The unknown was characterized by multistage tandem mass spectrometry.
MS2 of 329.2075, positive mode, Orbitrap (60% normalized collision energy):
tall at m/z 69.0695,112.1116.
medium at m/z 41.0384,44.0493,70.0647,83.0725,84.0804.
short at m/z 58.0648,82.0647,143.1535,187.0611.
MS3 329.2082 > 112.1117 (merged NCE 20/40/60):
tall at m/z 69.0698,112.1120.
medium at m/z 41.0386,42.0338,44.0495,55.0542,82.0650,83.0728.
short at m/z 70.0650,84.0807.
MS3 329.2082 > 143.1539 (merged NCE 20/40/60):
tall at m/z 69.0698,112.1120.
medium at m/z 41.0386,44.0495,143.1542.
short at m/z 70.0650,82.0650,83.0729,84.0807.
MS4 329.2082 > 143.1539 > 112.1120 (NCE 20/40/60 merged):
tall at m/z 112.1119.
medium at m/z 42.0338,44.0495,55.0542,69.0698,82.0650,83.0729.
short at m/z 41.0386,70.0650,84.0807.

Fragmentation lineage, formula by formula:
C17H25N6O+ -(C10H11N5O)-> C7H14N+
C17H25N6O+ -(C9H6N4O)-> C8H19N2+ -(CH5N)-> C7H14N+
Adduct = [M+H]+
Formula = C17H24N6O
Name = 1-(1,3-dimethylpiperidin-4-yl)-1-methyl-3-(2-phenyl-2H-1,2,3-triazol-4-yl)urea
Smiles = CC1CN(C)CCC1N(C)C(=O)Nc1cnn(-c2ccccc2)n1
